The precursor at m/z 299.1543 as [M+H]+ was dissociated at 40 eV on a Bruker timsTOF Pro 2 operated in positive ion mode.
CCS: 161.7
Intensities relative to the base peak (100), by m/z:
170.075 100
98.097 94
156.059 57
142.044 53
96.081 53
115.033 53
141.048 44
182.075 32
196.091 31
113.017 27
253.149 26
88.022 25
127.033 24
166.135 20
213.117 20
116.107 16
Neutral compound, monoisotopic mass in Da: 298.1463. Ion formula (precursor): C13H23N4O2S+. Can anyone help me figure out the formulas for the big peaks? 170.075 C7H12N3S+; 156.059 C6H10N3S+; 98.097 C6H12N+. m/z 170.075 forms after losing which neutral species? C6H11NO2. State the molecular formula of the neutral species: C13H22N4O2S. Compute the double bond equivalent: 5. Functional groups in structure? carboxylic acid, tertiary amine, aniline nitrogen. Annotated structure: CCc1nsc(N2CCCN(C(CC)C(=O)O)CC2)n1.
